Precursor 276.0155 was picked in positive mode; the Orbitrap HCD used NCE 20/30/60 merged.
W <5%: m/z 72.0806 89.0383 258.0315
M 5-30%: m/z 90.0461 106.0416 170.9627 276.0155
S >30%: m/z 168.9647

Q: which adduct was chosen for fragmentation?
[M+H]+
MolecularFormula:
C11H15BrClN
Which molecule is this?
DSP 4
Please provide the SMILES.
ClCCN(CC)Cc1ccccc1Br
